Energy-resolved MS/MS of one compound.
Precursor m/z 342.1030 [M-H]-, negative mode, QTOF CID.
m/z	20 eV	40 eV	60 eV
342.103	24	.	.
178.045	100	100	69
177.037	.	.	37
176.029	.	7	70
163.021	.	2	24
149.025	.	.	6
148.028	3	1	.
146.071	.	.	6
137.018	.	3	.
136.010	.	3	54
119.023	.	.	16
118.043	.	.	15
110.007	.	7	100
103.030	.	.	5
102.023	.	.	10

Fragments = 178.045 C8H8N3S-; 176.029 C8H6N3S-; 119.023 C6H3N2O-
Formula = C16H17N5O2S
Smiles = COc1ccnc(CNC(=O)c2sc3nc(C)nc(N)c3c2C)c1
Name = 4-amino-N-[(4-methoxypyridin-2-yl)methyl]-2,5-dimethylthieno[2,3-d]pyrimidine-6-carboxamide
